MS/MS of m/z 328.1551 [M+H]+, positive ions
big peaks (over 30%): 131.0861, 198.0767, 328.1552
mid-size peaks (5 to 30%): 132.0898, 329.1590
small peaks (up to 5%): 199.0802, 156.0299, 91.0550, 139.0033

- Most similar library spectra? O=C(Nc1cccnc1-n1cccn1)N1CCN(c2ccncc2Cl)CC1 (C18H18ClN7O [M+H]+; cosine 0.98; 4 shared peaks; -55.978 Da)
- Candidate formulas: C12H18F5N5 (-1.3 ppm), C19H21NO4 (+2.3 ppm), C13H23F2NO6 (-4.6 ppm), C10H26N5O3PS (-4.8 ppm); 38 CHNOPSFCl formulas within 10 ppm
- Top-ranked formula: C19H21NO4
- Annotate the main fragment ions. 198.0767 C9H12NO4+, 131.0861 C10H11+
- SMILES: CCCN(C(=O)c1cc(C(=O)O)co1)C1CCc2ccccc2C1
- Instrument: Bruker timsTOF Pro 2
- Collision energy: 20 eV
- CCS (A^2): 179.3
